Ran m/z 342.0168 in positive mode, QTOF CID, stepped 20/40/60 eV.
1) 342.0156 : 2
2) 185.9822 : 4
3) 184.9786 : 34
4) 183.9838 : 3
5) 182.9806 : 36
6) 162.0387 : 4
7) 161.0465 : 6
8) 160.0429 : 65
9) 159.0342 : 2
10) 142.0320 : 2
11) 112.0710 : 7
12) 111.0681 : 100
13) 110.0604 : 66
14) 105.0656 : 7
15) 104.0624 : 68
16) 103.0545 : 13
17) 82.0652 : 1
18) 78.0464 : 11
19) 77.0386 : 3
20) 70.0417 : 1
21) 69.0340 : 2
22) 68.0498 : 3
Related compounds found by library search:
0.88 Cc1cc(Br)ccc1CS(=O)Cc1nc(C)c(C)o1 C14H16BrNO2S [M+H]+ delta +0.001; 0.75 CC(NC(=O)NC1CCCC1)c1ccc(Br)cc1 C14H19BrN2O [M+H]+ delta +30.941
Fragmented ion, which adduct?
[M+H]+
Determine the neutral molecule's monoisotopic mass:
341.0085
Which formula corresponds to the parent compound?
C14H16BrNO2S
Can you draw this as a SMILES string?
o1c(CS(=O)C(C)c2cccc(Br)c2)nc(C)c1C
What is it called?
2-{[1-(3-bromophenyl)ethanesulfinyl]methyl}-4,5-dimethyl-1,3-oxazole
